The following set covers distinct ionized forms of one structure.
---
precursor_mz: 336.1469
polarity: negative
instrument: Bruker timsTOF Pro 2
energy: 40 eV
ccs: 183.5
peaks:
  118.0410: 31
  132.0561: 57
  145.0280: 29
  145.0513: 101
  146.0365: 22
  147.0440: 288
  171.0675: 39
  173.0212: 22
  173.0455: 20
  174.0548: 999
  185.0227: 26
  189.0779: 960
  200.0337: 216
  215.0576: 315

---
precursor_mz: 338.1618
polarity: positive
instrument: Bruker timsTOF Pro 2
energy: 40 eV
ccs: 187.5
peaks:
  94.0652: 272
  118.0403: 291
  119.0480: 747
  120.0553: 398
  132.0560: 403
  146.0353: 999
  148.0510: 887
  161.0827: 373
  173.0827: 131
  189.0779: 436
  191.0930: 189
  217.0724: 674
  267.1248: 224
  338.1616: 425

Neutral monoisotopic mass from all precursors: 337.1542 from 336.1469 as [M-H]-, 337.1545 from 338.1618 as [M+H]+.
Proposed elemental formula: C18H19N5O2
Which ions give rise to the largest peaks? from the [M-H]- precursor, 215.0576 C10H7N4O2-; 200.0337 C9H4N4O2-; 189.0779 C9H9N4O-; 171.0675 C9H7N4-; 145.0513 C7H5N4-
Annotation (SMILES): Cc1ccc(C)c(NC(=O)CN(C)C(=O)c2ccc3nncn3c2)c1
Substance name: N-(2,5-dimethylphenyl)-2-(N-methyl-1-{[1,2,4]triazolo[4,3-a]pyridin-6-yl}formamido)acetamide
